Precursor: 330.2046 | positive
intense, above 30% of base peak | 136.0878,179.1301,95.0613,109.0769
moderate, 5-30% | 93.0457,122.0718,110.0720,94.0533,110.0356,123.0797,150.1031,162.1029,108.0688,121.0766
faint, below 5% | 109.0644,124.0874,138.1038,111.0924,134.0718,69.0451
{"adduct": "[M+H]+", "formula": "C16H23N7O", "fragments": "179.1301 C9H15N4+; 136.0878 C7H10N3+; 95.0613 C5H7N2+", "name": "4-(2-methylpyrimidin-4-yl)-N-(1-propyl-1H-pyrazol-4-yl)piperazine-1-carboxamide", "smiles": "CCCn1cc(NC(=O)N2CCN(c3ccnc(C)n3)CC2)cn1", "instrument": "Bruker timsTOF Pro 2", "collision_energy": "60 eV", "ccs": "179.6"}
